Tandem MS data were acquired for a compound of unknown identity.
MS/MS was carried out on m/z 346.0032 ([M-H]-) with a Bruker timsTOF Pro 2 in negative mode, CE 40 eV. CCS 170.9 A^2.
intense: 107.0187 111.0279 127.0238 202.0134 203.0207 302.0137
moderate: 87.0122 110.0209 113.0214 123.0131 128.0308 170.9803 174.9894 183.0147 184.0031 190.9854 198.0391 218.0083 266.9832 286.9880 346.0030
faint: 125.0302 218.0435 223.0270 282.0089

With [M-H]- as the ion type, we get M = 346.0032 + 1.0073 = 347.0105.
Elemental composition C13H11F2NO4S2 (+2.1 ppm, RDBE 8), picked from 115 formulas within 10 ppm.
The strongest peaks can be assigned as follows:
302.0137 C12H10F2NO2S2-, loss of carbon dioxide (CO2)
266.9832 C11H6FNO2S2-, loss of C2H4FO2
174.9894 C6H7O2S2-, loss of C7H3F2NO2
128.0308 C6H4F2N-, loss of C7H6O4S2
113.0214 C6H3F2-, loss of C7H7NO4S2
111.0279 C6H7S-, loss of C7H3F2NO4S
Final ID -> c1(CC)ccc(S(=O)(=O)Nc2cc(C(=O)O)c(F)cc2F)s1 | C13H11F2NO4S2
